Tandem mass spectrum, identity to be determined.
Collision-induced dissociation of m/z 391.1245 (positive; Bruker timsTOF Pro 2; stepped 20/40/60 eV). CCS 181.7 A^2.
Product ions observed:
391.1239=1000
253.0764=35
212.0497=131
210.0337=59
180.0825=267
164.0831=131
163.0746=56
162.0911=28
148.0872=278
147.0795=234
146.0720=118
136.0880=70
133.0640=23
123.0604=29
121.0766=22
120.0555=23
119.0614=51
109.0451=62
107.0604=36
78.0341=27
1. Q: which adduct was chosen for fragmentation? [M+H]+
2. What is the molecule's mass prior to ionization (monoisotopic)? 390.1162
3. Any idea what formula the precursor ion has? C18H20FN4O3S+
4. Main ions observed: 180.0825 C10H11FNO+, 148.0872 C8H10N3+, 147.0795 C10H11O+
5. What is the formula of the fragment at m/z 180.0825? C10H11FNO+
6. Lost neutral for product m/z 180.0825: C8H9N3O2S
7. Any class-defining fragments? 109.0451 = fluorobenzyl
8. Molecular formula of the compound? C18H19FN4O3S
9. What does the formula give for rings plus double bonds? 11
10. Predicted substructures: sulfonamide, benzene ring, pyridine, morpholine, pyrazole, aryl fluoride
11. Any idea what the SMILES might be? Cc1nn(C)c2ncc(S(=O)(=O)N3CCOCC3c3cccc(F)c3)cc12
